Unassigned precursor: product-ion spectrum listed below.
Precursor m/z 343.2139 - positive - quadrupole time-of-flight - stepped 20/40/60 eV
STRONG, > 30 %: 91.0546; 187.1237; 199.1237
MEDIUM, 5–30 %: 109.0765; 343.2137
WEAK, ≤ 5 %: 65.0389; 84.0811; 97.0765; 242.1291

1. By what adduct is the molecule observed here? [M+H]+
2. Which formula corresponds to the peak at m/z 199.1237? C13H15N2+
3. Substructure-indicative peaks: 91.0546 = benzyl/tropylium
4. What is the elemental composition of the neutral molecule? C19H26N4O2
5. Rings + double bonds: 9
6. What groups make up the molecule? alcohol, urea, benzene ring, pyrazole
7. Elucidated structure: Cc1nn(Cc2ccccc2)c(C)c1CNC(=O)NCC1(O)CCC1
